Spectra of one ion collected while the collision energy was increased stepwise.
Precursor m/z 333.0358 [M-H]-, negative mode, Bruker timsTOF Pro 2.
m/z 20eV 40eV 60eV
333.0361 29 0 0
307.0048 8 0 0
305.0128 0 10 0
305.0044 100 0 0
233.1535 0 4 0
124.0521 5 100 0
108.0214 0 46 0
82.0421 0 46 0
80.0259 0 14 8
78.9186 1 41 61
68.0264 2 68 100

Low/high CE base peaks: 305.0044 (C12H10BrN4O-) / 68.0264 (C2H2N3-).
- Which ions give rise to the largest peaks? 305.0044 C12H10BrN4O-, 108.0214 C4H2N3O-, 82.0421 C3H4N3-, 80.0259 C3H2N3-, 78.9186 Br-, 68.0264 C2H2N3-
- What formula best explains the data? C14H15BrN4O
- Enter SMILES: O=C(Cn1cncn1)NC1(c2cccc(Br)c2)CCC1
